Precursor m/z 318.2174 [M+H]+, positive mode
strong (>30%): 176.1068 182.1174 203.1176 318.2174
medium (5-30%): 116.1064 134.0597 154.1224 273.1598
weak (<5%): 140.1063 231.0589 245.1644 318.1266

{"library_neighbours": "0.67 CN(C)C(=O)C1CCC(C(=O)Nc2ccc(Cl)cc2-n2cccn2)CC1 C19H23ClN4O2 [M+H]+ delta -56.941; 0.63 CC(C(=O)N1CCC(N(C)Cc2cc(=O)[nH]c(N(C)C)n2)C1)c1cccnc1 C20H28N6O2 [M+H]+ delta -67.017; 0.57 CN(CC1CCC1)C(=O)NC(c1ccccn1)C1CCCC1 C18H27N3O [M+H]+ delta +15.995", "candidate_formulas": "C8H25F2N9O2 (+0.6 ppm), C18H27N3O2 (-0.6 ppm), C11H27N9S (-2.8 ppm), C13H27F4N3O (+3.5 ppm), C11H24FN9O (+4.2 ppm); 7 CHNOPSFCl formulas within 5 ppm", "formula": "C18H27N3O2", "precursor_ion": "C18H28N3O2+", "fragments": "203.1176 C12H15N2O+; 182.1174 C10H16NO2+; 176.1068 C11H14NO+", "rdbe": "7", "smiles": "CC(C)c1cncc(NC(=O)C2CCC(C(=O)N(C)C)CC2)c1", "instrument": "Orbitrap ID-X", "collision_energy": "20% (normalized)"}
